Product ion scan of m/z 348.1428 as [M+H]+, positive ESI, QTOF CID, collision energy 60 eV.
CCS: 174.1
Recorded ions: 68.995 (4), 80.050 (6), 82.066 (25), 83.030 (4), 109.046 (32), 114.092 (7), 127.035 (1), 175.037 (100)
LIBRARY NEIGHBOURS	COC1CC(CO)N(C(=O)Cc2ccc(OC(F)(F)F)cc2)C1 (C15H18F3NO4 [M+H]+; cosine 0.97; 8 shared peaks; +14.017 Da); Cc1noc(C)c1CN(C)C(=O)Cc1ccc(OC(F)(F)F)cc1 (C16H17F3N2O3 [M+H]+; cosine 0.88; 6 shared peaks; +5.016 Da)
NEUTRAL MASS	347.1344
CANDIDATE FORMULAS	C16H20F3NO4 (+3.1 ppm), C9H23FN5O6P (-4.2 ppm), C11H27ClFN5S2 (-7.3 ppm), C11H23F2N3O5S (+8.3 ppm); 65 CHNOPSFCl formulas within 10 ppm
FORMULA	C16H20F3NO4
FRAGMENTS	175.037 C8H6F3O+; 114.092 C6H12NO+; 82.066 C5H8N+
GROUPS	amide; methoxy; benzene ring; pyrrolidine; trifluoromethyl
SMILES	COCC1CC(OC)CN1C(=O)Cc1ccc(OC(F)(F)F)cc1
